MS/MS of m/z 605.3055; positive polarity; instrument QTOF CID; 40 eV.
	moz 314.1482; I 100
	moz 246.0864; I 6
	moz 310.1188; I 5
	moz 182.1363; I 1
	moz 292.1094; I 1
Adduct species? [2M+Na]+
Q: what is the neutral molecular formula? C15H21N3O3
Candidate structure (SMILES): O=C(C(=O)N1CCC12CCC2)N1CCN(C2CC2)C(=O)C1
